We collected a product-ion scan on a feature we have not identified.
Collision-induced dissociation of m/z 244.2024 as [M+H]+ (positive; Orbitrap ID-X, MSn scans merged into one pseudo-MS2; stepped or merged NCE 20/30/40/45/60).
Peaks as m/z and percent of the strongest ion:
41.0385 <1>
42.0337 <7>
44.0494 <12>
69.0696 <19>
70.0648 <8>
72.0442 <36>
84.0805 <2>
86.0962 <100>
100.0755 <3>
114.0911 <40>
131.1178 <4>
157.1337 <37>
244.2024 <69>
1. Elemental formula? C12H25N3O2
2. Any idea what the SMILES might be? CCC(C)C(N)C(=O)NCCN1CCOCC1
